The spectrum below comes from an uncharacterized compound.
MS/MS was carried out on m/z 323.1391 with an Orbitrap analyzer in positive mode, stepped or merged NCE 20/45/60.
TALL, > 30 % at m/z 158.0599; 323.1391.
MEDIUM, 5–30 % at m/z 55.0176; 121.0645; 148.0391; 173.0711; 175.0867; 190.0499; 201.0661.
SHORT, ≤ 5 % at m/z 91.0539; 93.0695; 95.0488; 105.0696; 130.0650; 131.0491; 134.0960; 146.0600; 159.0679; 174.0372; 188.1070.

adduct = [M+H]+
neutral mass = 322.1317
precursor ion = C19H19N2O3+
fragments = 201.0661 C11H9N2O2+; 158.0599 C10H8NO+; 148.0391 C8H6NO2+
diagnostic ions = 91.0539 = benzyl/tropylium
formula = C19H18N2O3
rdbe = 12
groups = amide, methoxy, benzene ring, pyridine, furan
smiles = COc1ccccc1CC(=O)NCc1ccc(-c2ccco2)nc1
